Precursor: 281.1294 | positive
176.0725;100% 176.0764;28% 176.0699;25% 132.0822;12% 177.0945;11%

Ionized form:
[M+H]+
Theoretical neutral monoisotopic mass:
280.1223
Chemical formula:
C14H17FN2O3
Number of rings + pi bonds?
7
Deduced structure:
c1cc(N2CCOC2=O)ccc1CNC(=O)C(C)(C)F
Instrument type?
Bruker timsTOF Pro 2
CE:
20 eV
Collision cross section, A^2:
157.0
